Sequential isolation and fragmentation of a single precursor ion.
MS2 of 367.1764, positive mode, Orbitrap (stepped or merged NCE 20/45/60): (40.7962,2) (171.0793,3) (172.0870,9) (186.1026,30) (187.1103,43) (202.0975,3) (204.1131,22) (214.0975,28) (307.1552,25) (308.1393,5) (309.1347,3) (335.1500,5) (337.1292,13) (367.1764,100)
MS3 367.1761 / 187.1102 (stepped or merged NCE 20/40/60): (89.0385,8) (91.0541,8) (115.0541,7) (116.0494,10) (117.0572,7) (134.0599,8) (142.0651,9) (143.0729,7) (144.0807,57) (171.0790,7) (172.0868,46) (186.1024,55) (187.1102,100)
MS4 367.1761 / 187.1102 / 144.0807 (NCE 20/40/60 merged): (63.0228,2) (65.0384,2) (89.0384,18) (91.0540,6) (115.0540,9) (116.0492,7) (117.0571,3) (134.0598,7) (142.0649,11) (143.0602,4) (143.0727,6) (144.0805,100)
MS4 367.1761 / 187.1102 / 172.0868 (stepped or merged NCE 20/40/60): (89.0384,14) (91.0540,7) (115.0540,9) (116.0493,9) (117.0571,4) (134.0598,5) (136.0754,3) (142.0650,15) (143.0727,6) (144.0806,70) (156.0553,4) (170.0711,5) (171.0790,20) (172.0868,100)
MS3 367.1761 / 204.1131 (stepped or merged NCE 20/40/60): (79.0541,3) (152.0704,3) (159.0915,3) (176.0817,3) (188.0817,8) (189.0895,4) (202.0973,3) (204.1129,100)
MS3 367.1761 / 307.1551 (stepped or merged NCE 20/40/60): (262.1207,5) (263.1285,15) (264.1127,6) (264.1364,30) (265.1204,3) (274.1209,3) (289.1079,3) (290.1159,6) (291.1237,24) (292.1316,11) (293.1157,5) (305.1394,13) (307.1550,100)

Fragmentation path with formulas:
C20H23N4O3+, minus C9H10NO3 gives C11H13N3+, minus CH3N2 gives C10H10N+
C20H23N4O3+, minus C9H10NO3 gives C11H13N3+, minus CH3 gives C10H10N3+
C20H23N4O3+, minus C2H4O2 gives C18H19N4O+
What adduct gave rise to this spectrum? [M+H]+. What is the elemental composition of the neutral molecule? C20H22N4O3. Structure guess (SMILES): COc1ccc(OC)c(NC(=O)c2c3c(nc4c2c(C)nn4C)CCC3)c1.
